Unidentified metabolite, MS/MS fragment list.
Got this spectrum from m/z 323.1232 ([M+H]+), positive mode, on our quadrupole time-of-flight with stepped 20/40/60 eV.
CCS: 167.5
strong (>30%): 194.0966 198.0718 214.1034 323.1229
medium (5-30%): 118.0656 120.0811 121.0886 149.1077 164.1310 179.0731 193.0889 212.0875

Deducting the [M+H]+ adduct from the precursor gives 323.1232 - 1.0073 = 322.1159 Da.
Taking C16H19FN2O2S from the 60 candidates at 10 ppm (+2.5 ppm error, RDBE 8).
My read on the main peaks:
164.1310 C10H16N2+, loss of C6H4FO2S
149.1077 C9H13N2+, loss of C7H7FO2S
121.0886 C8H11N+, loss of C8H9FNO2S
120.0811 C8H10N+, loss of C8H10FNO2S
118.0656 C8H8N+, loss of C8H12FNO2S
These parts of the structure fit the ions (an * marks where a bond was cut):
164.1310 *Nc1ccc(C)cc1CN(C)C
121.0886 *Cc1cc(C)ccc1N*
120.0811 *Cc1cc(C)ccc1N*
118.0656 *Cc1cc(C)ccc1N*
The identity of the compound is CN(C)Cc1cc(C)ccc1NS(=O)(=O)c1ccccc1F, formula C16H19FN2O2S.
